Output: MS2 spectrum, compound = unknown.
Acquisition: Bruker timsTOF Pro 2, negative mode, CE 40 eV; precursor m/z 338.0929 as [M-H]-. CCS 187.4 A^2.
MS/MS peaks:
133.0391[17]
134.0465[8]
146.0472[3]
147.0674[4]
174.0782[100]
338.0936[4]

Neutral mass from [M-H]-: 338.0929 + 1.0073 = 339.1002 Da.
Accurate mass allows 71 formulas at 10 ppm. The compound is C16H14ClN7 (+0.8 ppm, 13 rings plus double bonds).
With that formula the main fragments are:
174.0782 C8H8N5-, loss of C8H5ClN2
147.0674 C7H7N4-, loss of C9H6ClN3
146.0472 C6H4N5-, loss of C10H9ClN2
134.0465 C5H4N5-, loss of C11H9ClN2; deprotonated adenine
133.0391 C5H3N5-, loss of C11H10ClN2
Substructure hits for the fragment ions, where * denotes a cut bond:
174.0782 *Nc1ncnc2c1ncn2C1CC1
146.0472 *CNc1ncnc2c1ncn2*
134.0465 *Nc1ncnc2c1ncn2*
133.0391 *Nc1ncnc2c1ncn2*
Identified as Clc1ccc2[nH]c(CNc3ncnc4c3ncn4C3CC3)nc2c1 (molecular formula C16H14ClN7).
